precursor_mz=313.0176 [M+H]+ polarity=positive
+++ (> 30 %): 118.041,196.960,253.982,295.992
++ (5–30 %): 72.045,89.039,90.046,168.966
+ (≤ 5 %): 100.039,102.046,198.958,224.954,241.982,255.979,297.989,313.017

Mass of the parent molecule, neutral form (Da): 312.0110. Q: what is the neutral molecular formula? C12H13BrN2O3. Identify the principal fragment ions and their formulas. 295.992 C12H11BrNO3+; 253.982 C10H9BrNO2+; 196.960 C8H6BrO+; 168.966 C7H6Br+; 118.041 C8H6O+; 90.046 C7H6+; 89.039 C7H5+; 72.045 C3H6NO+. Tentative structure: NC(=O)CCNC(=O)C1Cc2cc(Br)ccc2O1. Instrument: Bruker timsTOF Pro 2. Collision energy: stepped 20/40/60 eV. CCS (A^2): 166.7.
